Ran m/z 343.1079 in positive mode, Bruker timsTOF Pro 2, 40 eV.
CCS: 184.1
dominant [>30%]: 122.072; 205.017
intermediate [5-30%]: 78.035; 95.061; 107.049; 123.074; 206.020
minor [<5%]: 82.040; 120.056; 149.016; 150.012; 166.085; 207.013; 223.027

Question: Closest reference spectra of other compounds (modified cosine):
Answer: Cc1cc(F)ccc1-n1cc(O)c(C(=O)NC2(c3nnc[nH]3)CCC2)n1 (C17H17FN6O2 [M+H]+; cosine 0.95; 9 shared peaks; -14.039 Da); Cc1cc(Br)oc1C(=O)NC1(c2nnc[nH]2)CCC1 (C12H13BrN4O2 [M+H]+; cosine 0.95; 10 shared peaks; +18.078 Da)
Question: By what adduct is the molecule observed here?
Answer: [M+H]+
Question: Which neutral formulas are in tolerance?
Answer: C16H15ClN6O (+3.0 ppm), C11H20FN2O7P (+4.1 ppm), C16H14F4N2O2 (+4.3 ppm), C11H12F6N6 (-6.3 ppm); 89 CHNOPSFCl formulas within 10 ppm
Question: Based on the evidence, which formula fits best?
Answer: C16H15ClN6O
Question: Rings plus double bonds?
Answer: 12
Question: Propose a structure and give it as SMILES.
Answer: c1cccc(Cl)c1-c1cc(C(=O)NC2(c3nnc[nH]3)CCC2)n[nH]1
Question: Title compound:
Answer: 5-(2-chlorophenyl)-N-[1-(4H-1,2,4-triazol-3-yl)cyclobutyl]-1H-pyrazole-3-carboxamide
